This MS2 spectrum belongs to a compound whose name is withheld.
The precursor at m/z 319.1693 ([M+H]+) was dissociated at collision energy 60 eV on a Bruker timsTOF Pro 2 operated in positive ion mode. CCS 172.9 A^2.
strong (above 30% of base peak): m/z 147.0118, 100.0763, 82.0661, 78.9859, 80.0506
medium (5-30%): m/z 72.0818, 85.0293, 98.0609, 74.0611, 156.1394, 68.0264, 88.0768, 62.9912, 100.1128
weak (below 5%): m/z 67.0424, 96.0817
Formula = C14H26N2O4S
Groups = amide; tertiary amine; morpholine
Smiles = S(C)(=O)(=O)C1(C(=O)NCC2CN(CC(C)C)CCO2)CC1
